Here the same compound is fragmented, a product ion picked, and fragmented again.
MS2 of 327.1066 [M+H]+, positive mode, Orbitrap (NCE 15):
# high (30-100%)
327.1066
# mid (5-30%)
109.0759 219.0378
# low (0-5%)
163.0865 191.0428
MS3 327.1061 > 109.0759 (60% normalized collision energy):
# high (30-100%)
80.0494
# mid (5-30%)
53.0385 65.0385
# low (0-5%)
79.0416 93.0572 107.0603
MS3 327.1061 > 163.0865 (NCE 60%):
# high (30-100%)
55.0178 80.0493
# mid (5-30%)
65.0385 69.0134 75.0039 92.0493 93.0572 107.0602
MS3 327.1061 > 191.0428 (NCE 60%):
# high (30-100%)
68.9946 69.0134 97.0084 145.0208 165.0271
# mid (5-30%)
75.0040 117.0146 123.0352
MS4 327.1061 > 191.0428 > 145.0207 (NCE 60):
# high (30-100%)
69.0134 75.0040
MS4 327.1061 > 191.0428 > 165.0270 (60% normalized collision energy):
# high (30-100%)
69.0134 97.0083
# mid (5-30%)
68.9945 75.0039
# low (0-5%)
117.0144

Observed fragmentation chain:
C14H14F3N4O2+ -(C8H5F3N2O2)-> C6H9N2+
C14H14F3N4O2+ -(C5H3F3N2O)-> C9H11N2O+
C14H14F3N4O2+ -(C7H8N2O)-> C7H6F3N2O+ -(C2H3F)-> C5H3F2N2O+
C14H14F3N4O2+ -(C7H8N2O)-> C7H6F3N2O+ -(C2H2)-> C5H4F3N2O+
Molecular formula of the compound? C14H13F3N4O2. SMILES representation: CC(C(=O)NCc1ccncc1)n1nc(C(F)(F)F)ccc1=O.
